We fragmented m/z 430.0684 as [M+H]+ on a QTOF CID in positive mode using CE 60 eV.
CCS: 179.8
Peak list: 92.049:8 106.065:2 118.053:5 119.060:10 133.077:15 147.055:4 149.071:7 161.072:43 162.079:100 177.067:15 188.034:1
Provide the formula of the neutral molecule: C17H14F3N3O5S
Which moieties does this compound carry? carboxylic acid; aniline nitrogen; sulfonamide; benzene ring; imidazole; trifluoromethyl
In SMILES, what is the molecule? Cn1c(=O)n(C)c2cc(S(=O)(=O)Nc3ccc(C(=O)O)c(C(F)(F)F)c3)ccc21
What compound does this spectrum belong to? 4-(1,3-dimethyl-2-oxo-2,3-dihydro-1H-1,3-benzodiazole-5-sulfonamido)-2-(trifluoromethyl)benzoic acid
